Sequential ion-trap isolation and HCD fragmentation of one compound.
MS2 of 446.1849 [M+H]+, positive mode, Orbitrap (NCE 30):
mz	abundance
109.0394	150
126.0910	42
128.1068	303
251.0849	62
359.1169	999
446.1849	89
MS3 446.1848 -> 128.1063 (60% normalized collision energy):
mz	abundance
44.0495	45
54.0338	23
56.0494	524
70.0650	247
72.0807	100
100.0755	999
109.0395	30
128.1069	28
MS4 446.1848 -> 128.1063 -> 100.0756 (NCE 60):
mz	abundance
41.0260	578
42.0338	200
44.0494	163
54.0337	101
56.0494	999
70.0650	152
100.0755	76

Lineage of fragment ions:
C21H28N5O4S+ -(C14H14N4O3S)-> C7H14NO+ -(C2H4)-> C5H10NO+
formula	C21H27N5O4S
smiles	C(CN1CCOCC1)CN(C(=O)c1ccn(C)n1)c1nc2c(OC)ccc(OC)c2s1
